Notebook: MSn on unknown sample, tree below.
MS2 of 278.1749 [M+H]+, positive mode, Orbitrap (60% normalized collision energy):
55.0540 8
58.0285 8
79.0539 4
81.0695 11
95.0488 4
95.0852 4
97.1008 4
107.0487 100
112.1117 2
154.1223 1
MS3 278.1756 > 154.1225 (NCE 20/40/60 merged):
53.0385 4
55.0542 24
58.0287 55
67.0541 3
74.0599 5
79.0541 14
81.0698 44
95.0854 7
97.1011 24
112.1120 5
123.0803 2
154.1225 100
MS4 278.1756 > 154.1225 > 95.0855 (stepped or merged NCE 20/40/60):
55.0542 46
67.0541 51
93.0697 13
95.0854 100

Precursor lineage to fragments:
C16H24NO3+ -(C7H8O2)-> C9H16NO+ -(C2H5NO)-> C7H11+
What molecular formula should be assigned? C16H23NO3
Give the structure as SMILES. c1cc(O)ccc1CN(C)C(=O)CC1(O)CCCCC1
